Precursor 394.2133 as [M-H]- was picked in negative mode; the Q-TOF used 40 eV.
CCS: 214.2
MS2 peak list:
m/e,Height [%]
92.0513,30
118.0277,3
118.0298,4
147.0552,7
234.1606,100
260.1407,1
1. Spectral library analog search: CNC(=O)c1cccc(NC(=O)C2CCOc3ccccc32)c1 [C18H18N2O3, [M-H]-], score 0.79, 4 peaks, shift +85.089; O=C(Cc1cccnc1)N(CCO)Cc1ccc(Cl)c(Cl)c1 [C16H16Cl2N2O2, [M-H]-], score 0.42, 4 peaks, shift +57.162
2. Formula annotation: C23H29N3O3
3. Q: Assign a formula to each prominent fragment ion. 234.1606 C13H20N3O-, 147.0552 C8H7N2O-, 118.0298 C7H4NO-, 92.0513 C6H6N-
4. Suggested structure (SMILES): CCN(CC)CCNC(=O)c1ccc(NC(=O)C2OCCc3ccccc32)cc1
